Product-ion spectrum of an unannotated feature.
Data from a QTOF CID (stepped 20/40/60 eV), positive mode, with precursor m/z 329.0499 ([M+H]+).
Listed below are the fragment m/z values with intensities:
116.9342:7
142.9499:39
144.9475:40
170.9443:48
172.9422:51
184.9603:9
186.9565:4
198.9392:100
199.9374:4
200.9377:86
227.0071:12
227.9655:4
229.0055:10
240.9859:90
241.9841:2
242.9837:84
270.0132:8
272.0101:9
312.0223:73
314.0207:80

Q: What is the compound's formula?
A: C13H17BrN2O3
Q: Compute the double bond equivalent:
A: 6
Q: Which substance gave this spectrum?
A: 3-{[3-bromo-5-(propan-2-yloxy)phenyl]formamido}propanamide
Q: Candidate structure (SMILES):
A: CC(C)Oc1cc(Br)cc(C(=O)NCCC(N)=O)c1
